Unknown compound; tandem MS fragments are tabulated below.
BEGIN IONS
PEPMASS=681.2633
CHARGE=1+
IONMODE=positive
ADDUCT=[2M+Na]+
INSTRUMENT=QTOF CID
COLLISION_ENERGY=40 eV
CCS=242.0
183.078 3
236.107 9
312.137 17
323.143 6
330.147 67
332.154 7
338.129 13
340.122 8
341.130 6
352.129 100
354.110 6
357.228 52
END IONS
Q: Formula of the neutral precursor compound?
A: C17H19N3O4
Q: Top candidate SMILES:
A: Cc1nn(C)c(=O)c(C(=O)Nc2ccc(CCC(=O)O)cc2)c1C
